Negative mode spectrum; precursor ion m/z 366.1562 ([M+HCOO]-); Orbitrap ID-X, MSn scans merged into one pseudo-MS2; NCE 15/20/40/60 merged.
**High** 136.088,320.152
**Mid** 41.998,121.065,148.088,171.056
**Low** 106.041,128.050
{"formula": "C18H19N5O", "diagnostic_ions": "41.998 = cyanate", "smiles": "Cc1nc(C2CCN(C(=O)c3ccc4ncccc4c3)CC2)n[nH]1", "name": "6-[4-(5-METHYL-4H-1,2,4-TRIAZOL-3-YL)PIPERIDINE-1-CARBONYL]QUINOLINE"}
